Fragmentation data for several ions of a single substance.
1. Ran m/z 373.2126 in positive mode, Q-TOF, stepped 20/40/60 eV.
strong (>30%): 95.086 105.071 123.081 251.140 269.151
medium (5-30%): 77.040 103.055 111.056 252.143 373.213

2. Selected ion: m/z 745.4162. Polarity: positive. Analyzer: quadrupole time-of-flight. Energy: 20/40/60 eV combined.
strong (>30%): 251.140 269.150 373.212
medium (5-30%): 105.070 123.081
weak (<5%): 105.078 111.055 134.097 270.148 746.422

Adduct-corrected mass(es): 372.2053 from 373.2126 as [M+H]+; 372.2045 from 745.4162 as [2M+H]+.
{"formula": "C21H28N2O4", "fragments": "from the [2M+H]+ precursor, 373.212 C21H29N2O4+, 269.150 C13H21N2O4+, 251.140 C13H19N2O3+, 123.081 C8H11O+, 105.070 C8H9+", "smiles": "CC(c1ccccc1)N1CC(C(=O)NC2CCCCCC2C(=O)O)CC1=O"}
